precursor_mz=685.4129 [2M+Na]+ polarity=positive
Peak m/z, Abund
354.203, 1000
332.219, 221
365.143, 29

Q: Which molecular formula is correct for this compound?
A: C16H25N7O
Q: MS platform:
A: Bruker timsTOF Pro 2
Q: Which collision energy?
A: 20 eV
Q: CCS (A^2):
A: 245.9
